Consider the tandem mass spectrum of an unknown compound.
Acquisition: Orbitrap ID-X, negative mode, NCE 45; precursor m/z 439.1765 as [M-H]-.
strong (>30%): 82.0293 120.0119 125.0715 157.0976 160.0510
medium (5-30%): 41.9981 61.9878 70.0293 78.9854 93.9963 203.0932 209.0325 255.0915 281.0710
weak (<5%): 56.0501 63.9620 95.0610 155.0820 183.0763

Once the [M-H]- adduct is accounted for, M = 439.1765 + 1.0073 = 440.1838 Da.
Within 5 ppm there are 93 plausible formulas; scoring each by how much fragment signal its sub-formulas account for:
C16H30F2N6O2S2 -0.4 ppm, 85%
C14H32F3N4O4PS +0.9 ppm, 100%
C18H28N6O5S -0.9 ppm, 100%
C13H29ClN10O3S +1.0 ppm, 100%
C12H29N10O4PS +1.4 ppm, 100%
Equal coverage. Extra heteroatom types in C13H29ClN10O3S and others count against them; C18H28N6O5S stands (-0.9 ppm, RDBE 8).
Top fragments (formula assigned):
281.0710 C11H13N4O3S-, loss of C7H14N2O2
157.0976 C7H13N2O2-, loss of C11H14N4O3S
125.0715 C6H9N2O-, loss of C12H18N4O4S
120.0119 C3H6NO2S-, loss of C15H21N5O3
93.9963 CH4NO2S-, loss of C17H23N5O3
82.0293 C4H4NO-, loss of C14H23N5O4S
78.9854 CH3O2S-, loss of C17H24N6O3
70.0293 C3H4NO-, loss of C15H23N5O4S
41.9981 CNO-, loss of C17H27N5O4S; cyanate
Conclusion: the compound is COCCN1CCN(C(=O)Nc2ccc(N3CCN(S(C)(=O)=O)CC3)nc2)CC1=O, formula C18H28N6O5S.
